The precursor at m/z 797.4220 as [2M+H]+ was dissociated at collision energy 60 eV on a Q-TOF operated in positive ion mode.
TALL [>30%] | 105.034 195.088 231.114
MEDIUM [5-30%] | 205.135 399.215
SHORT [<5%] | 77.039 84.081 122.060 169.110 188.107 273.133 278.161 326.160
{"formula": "C20H26N6O3", "smiles": "CN(C)C(=O)Cn1cc(NC(=O)N2CCC(NC(=O)c3ccccc3)CC2)cn1", "name": "4-benzamido-N-{1-[(dimethylcarbamoyl)methyl]-1H-pyrazol-4-yl}piperidine-1-carboxamide"}
